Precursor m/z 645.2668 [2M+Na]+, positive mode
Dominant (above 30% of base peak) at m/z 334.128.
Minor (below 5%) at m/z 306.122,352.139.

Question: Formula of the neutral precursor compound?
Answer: C16H17N5O2
Question: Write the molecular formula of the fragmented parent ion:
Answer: C32H34N10NaO4+
Question: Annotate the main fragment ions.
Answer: 334.128 C16H17N5NaO2+
Question: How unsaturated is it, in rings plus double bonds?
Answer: 11
Question: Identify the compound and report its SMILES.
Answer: n1nc(-c2nc(-c3ccc(C)cc3)no2)cn1CC1(C)COC1
Question: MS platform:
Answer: Bruker timsTOF Pro 2
Question: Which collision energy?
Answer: 20/40/60 eV combined
Question: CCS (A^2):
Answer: 255.4
